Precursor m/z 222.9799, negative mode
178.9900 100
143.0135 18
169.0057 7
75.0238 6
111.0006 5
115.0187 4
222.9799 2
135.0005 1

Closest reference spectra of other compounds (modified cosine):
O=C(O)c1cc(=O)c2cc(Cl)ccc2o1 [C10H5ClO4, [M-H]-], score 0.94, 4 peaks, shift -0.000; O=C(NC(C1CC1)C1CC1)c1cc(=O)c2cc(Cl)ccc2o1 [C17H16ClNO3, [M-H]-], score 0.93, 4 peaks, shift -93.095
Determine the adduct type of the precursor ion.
[M-H]-
Predicted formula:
C10H5ClO4
Label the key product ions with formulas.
178.9900 C9H4ClO2-; 143.0135 C9H3O2-; 115.0187 C8H3O-
Annotation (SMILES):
O=C(O)c1cc(=O)c2ccc(Cl)cc2o1
Instrument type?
Orbitrap ID-X, MSn scans merged into one pseudo-MS2
Energy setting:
stepped or merged NCE 15/20/40/60
